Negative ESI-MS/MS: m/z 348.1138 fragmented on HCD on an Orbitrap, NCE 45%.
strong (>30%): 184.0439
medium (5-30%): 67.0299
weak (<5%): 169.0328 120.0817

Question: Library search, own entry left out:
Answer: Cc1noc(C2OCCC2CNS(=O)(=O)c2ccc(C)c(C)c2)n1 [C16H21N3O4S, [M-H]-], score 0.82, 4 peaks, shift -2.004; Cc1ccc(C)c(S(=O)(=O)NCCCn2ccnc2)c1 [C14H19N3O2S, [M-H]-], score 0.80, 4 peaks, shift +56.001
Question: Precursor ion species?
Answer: [M-H]-
Question: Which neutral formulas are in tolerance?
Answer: C15H19N5O3S (+0.6 ppm), C10H23NO12 (-2.7 ppm), C10H14F3N9O2 (-3.4 ppm), C11H18F2N7O2P (-4.8 ppm); 41 CHNOPSFCl formulas within 5 ppm
Question: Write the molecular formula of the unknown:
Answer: C15H19N5O3S
Question: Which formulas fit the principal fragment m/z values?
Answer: 184.0439 C8H10NO2S-
Question: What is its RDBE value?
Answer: 9
Question: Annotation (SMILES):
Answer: Cc1ccc(S(=O)(=O)NCc2nnc3n2CCN(C)C3=O)c(C)c1
